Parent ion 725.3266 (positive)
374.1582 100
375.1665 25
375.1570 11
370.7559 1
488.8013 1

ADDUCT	[2M+Na]+
FORMULA	C19H21N5O2
FRAGMENTS	374.1582 C19H21N5NaO2+
INSTRUMENT	Bruker timsTOF Pro 2
COLLISION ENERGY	60 eV
CCS	260.8
